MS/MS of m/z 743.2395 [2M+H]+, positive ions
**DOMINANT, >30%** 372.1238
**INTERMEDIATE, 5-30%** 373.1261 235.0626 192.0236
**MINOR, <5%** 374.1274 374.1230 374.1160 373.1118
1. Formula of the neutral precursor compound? C16H17N7O2S
2. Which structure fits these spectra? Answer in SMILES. Cn1cc(-c2nc(C(=O)N3CCN(c4cnn(C)c4)C(=O)C3)cs2)cn1
3. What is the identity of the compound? 1-(1-methyl-1H-pyrazol-4-yl)-4-[2-(1-methyl-1H-pyrazol-4-yl)-1,3-thiazole-4-carbonyl]piperazin-2-one
4. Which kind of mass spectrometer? Bruker timsTOF Pro 2
5. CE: stepped 20/40/60 eV
6. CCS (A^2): 252.6
